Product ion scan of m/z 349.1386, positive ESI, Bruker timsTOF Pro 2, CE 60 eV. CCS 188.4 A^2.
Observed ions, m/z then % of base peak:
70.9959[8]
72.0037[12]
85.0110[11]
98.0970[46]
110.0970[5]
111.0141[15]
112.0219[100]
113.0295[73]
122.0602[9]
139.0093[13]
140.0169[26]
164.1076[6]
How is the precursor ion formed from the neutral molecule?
[M+H]+
State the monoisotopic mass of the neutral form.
348.1308
Ion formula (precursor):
C18H22FN2O2S+
Fragment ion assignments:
140.0169 C6H6NOS+, 113.0295 C5H7NS+, 112.0219 C5H6NS+, 111.0141 C5H5NS+, 110.0970 C7H12N+, 98.0970 C6H12N+
Which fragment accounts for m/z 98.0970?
C6H12N+
Precursor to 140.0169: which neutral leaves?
C12H16FNO
Identify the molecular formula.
C18H21FN2O2S
Unsaturation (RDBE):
9
What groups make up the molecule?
amide; benzene ring; piperidine; thiazole; aryl fluoride
Proposed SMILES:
c1cc(OCc2nc(C)c(C(=O)N3CCC(C)CC3)s2)ccc1F
Common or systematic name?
1-{2-[(4-fluorophenoxy)methyl]-4-methyl-1,3-thiazole-5-carbonyl}-4-methylpiperidine
